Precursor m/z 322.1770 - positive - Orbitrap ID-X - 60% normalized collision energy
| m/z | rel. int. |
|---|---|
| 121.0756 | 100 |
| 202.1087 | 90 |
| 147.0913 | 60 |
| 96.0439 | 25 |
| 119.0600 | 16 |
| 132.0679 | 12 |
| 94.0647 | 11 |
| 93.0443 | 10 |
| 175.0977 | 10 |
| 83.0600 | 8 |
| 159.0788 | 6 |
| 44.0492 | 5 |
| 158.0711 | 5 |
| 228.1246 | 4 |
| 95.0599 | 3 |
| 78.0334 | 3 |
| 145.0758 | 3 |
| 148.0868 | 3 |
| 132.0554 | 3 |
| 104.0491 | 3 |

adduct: [M+H]+
formula: C17H19N7
smiles: Cc1cnn(-c2cc(N3CCN(c4ccccn4)CC3)ncn2)c1
